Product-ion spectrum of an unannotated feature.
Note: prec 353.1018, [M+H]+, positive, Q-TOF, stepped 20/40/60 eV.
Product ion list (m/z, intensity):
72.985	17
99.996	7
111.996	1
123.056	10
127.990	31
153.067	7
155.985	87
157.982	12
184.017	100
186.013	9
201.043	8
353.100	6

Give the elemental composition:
C15H17ClN4O4
Top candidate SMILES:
n1cc(C(=O)NC2(c3ncon3)CCOCC2)cc(Cl)c1OCC
